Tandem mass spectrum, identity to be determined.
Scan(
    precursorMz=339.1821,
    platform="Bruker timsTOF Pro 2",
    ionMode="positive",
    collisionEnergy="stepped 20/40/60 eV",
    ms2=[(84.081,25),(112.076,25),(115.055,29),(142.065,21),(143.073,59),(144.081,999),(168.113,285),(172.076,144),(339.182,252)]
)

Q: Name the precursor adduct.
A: [M+H]+
Q: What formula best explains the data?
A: C19H22N4O2
Q: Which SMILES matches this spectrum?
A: Cc1noc(C2CCN(C(=O)Cc3c[nH]c4cccc(C)c34)CC2)n1
